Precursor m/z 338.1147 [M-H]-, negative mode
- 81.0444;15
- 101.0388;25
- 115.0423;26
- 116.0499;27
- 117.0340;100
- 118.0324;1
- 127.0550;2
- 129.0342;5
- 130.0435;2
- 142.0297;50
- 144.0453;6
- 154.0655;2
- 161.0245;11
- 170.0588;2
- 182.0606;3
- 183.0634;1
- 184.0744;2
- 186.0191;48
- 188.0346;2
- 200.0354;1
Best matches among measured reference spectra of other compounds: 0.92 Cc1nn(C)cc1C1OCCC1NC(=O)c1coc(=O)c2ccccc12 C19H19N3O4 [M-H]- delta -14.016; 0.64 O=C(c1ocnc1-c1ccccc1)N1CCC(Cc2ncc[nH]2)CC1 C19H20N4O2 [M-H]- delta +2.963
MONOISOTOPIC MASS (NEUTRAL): 339.1219
Which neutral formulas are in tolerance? C18H17N3O4 (+0.2 ppm), C11H22F4NO4P (-0.8 ppm), C7H18F4N7O2P (+7.1 ppm); 65 CHNOPSFCl formulas within 10 ppm
Which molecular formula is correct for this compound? C18H17N3O4
Inferred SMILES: c1ccc2c(=O)occ(C(=O)NC3CCOC3c3ccnn3C)c2c1
MS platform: Bruker timsTOF Pro 2
CE: 60 eV
CCS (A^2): 191.9
